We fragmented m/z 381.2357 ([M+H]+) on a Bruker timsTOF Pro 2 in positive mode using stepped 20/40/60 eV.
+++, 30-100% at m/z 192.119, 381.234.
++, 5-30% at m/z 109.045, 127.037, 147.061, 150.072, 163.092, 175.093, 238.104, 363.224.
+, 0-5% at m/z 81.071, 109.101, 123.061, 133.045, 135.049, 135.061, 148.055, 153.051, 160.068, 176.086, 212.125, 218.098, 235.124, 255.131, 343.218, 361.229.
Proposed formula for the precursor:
C21H31F2N2O2+
Can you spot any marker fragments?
109.045 = fluorobenzyl
Formula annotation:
C21H30F2N2O2
Ring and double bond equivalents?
7
Give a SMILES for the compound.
CCC1(O)CCC(NC(=O)N2CCC(C(F)c3ccccc3F)CC2)CC1
